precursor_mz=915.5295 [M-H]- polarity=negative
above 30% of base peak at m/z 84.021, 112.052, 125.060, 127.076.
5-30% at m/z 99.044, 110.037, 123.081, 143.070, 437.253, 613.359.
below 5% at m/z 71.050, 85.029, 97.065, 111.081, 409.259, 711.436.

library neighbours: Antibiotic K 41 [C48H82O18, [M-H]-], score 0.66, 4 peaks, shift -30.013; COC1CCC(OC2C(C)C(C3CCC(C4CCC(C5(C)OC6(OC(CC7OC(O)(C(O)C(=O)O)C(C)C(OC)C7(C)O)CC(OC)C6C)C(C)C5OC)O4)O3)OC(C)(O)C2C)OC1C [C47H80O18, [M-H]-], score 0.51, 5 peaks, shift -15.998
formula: C47H80O17
class: Organic oxygen compounds > Organooxygen compounds
smiles: C1(C)CC(C)C(C2CC(OC3CC(OC)C(OC)C(C)O3)C(C3(C)CCC(C4(C)CCC5(CC(O)C(C)C(C(C)C6OC(O)(CC(=O)O)C(C)C(OC)C6OC)O5)O4)O3)O2)OC1(C)O
name: Maduramicin
main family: Thermomonosporaceae
instrument: Orbitrap ID-X
collision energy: stepped or merged NCE 15/20/60
